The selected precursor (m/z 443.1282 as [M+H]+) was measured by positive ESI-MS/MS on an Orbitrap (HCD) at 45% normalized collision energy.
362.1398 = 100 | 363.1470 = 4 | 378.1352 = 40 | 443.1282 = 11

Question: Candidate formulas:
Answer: C23H18N6O2S (-0.6 ppm), C15H20ClFN10OS (-1.3 ppm), C13H24FN6O6PS (+2.2 ppm), C25H18F4O3 (+3.9 ppm); 152 CHNOPSFCl formulas within 5 ppm
Question: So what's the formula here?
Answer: C23H18N6O2S
Question: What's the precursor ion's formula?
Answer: C23H19N6O2S+
Question: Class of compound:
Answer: Organoheterocyclic compounds > Diazines > Pyrimidines and pyrimidine derivatives
Question: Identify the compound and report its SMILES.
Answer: NS(=O)(=O)c1ccc(Nc2nc(-c3cccc(-c4ccccc4)c3)c3[nH]cnc3n2)cc1
Question: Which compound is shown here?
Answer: CDK2 inhibitor 73
